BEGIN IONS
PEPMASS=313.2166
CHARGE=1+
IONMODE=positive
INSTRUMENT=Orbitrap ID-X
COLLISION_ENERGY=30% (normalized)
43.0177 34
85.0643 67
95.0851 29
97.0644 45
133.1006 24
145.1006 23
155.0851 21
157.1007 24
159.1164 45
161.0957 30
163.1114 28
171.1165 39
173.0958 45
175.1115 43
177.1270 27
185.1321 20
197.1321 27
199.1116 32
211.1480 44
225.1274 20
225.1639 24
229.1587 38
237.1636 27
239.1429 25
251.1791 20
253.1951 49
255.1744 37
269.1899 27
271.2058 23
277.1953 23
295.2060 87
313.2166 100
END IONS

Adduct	[M+H]+
Formula	C21H28O2
Smiles	CC(=O)C1CCC2C3C=CC4=CC(=O)CCC4(C)C3CCC12C
Name	Pregna-4,6-diene-3,20-dione
